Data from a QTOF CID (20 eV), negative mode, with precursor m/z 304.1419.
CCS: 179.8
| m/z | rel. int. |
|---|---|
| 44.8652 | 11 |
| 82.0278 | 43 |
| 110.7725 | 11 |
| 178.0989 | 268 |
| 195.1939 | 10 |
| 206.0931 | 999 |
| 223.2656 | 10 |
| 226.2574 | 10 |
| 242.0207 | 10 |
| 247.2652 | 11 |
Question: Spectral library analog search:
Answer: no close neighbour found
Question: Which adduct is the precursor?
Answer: [M-H]-
Question: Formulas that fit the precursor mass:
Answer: C14H19N5O3 (+1.3 ppm), C11H20FN5O4 (-2.5 ppm), C12H24N3O4P (-4.2 ppm), C13H23NO7 (+5.7 ppm); 18 CHNOPSFCl formulas within 10 ppm
Question: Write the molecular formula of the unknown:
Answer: C14H19N5O3
Question: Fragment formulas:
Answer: 206.0931 C10H12N3O2-; 178.0989 C9H12N3O-
Question: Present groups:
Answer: amide, pyrazole
Question: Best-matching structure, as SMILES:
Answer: CCc1cc(C(=O)NC2COCC2Oc2cnn(C)c2)[nH]n1
